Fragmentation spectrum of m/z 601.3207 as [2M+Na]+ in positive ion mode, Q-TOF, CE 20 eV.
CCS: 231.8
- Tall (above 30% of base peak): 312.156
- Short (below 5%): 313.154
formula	C13H19N7O
precursor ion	C26H38N14NaO2+
